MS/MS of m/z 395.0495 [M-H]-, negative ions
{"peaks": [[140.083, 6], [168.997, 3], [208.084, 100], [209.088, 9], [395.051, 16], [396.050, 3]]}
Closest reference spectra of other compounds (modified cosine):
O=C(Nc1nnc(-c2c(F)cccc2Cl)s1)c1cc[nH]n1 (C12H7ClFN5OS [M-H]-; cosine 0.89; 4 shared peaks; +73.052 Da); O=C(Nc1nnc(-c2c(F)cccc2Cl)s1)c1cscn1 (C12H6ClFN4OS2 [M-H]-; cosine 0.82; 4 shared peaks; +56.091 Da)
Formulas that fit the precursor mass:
C15H14ClFN6O2S (-0.9 ppm), C15H20Cl2FN2O3P (-1.2 ppm), C11H14ClFN6O7 (-7.3 ppm), C18H18FO5PS (-7.3 ppm), C11H18F2O11S (+7.5 ppm); 235 CHNOPSFCl formulas within 10 ppm
Best-fit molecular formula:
C15H14ClFN6O2S
Please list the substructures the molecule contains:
urea, benzene ring, piperazine, aryl fluoride, aryl chloride
2D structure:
O=C(Nc1nnc(-c2ccc(Cl)cc2F)s1)N1CCN2C(=O)NCC2C1
Which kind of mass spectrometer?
Bruker timsTOF Pro 2
Collision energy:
40 eV
CCS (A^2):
195.4
